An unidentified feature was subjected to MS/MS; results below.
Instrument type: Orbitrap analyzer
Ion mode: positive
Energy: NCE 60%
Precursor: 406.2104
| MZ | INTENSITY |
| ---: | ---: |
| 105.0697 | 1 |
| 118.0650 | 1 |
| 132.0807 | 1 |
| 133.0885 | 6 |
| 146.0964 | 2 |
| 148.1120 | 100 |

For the [M+H]+ case the neutral comes to 406.2104 - 1.0073 = 405.2031 Da.
Taking C22H26F3N3O from the 41 candidates at 5 ppm (+0.8 ppm error, RDBE 10).
Which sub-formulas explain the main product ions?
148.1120 C10H14N+, loss of C12H13F3N2O
133.0885 C9H11N+, loss of C13H16F3N2O
Solution: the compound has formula C22H26F3N3O and SMILES CC(NC(=O)C1CNCC1c1ccc(C(F)(F)F)cc1)c1ccc(N(C)C)cc1.
